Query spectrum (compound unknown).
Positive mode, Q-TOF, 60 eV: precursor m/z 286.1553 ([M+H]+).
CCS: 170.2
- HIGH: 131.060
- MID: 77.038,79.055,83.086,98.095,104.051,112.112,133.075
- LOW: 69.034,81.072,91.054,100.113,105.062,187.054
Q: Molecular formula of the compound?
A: C16H19N3O2
Q: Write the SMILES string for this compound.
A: C1CCCCN(C(=O)Cn2c(=O)cnc3ccccc32)C1
